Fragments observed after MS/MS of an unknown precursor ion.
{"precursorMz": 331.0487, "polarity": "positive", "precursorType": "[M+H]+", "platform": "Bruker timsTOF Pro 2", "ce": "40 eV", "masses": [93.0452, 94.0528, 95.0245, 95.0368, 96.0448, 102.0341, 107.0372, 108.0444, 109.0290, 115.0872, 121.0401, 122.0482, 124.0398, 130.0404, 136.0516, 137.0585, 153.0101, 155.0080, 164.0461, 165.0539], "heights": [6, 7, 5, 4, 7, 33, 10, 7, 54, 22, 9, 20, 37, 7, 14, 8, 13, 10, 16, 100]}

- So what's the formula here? C14H10N4O4S
- What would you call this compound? 3-cyano-N-[5-(2-methylfuran-3-yl)-1,3,4-oxadiazol-2-yl]benzene-1-sulfonamide
- Resolved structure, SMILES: Cc1occc1-c1nnc(NS(=O)(=O)c2cccc(C#N)c2)o1
